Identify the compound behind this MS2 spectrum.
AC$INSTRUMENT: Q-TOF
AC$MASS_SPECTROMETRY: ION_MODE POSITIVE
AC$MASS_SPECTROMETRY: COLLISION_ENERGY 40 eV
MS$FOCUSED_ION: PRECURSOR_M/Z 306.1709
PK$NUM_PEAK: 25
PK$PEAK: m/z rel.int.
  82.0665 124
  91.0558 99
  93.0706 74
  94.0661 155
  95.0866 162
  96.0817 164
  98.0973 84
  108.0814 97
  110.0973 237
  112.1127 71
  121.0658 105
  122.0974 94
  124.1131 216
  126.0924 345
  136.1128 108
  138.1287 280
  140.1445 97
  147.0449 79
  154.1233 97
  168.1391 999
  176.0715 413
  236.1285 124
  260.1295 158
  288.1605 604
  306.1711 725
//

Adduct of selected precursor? [M+H]+. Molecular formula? C17H23NO4. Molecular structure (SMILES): C(COc1cccc(C(=O)O)c1)N1CC(C)(C)C2COCC21.
